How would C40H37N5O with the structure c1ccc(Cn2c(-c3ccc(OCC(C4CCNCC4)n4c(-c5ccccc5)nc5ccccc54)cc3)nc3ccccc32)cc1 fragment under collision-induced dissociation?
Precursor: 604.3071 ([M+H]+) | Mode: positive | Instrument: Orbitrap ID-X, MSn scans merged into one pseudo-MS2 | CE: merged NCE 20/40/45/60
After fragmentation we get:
{"mz_values": [65.0385, 91.0540, 92.0494, 110.0963, 195.0917, 301.1340, 410.2230, 604.3071], "intensity_values": [26, 100, 11, 10, 23, 8, 12, 4], "annotation": ["C5H5+", "C7H7+", "", "C7H12N+", "C13H11N2+", "C20H17N2O+", "C27H28N3O+", "C40H38N5O+"]}
